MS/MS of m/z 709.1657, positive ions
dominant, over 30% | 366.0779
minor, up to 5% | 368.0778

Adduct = [2M+Na]+
Neutral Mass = 343.0878
Formula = C18H17NO4S
Smiles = COc1ccc(-c2nc(CS(=O)(=O)c3ccc(C)cc3)co2)cc1
Instrument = Bruker timsTOF Pro 2
Collision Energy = 40 eV
Ccs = 253.3
